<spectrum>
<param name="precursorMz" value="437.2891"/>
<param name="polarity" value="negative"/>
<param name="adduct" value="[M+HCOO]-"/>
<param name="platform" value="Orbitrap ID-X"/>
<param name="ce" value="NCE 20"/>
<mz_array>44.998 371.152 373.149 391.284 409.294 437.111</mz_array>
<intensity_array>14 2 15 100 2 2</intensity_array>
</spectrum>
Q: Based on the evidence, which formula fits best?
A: C24H40O4
Q: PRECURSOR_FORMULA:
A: C25H41O6-
Q: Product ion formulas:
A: 391.284 C24H39O4-; 44.998 CHO2-
Q: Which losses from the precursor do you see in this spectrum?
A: CH2O2 (formic acid from the adduct) to 391.284
Q: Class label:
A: Lipids and lipid-like molecules > Steroids and steroid derivatives > Bile acids, alcohols and derivatives
Q: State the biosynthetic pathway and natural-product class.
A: Terpenoids > Steroids
Q: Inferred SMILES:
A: CC(CCC(=O)O)C1CCC2C3C(O)CC4CC(O)CCC4(C)C3CCC12C
Q: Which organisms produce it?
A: Homo sapiens
